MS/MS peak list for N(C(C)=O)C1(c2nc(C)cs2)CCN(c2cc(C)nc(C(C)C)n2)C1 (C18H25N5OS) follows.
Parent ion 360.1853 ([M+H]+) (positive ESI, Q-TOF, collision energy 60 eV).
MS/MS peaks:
82.065 | 16
100.022 | 20
133.076 | 26
135.092 | 15
136.087 | 19
136.100 | 18
137.099 | 15
138.038 | 33
150.038 | 65
150.103 | 17
152.119 | 31
164.119 | 79
178.134 | 23
191.063 | 29
202.134 | 23
215.063 | 27
217.145 | 17
219.160 | 27
285.117 | 100
301.148 | 54
CCS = 191.9
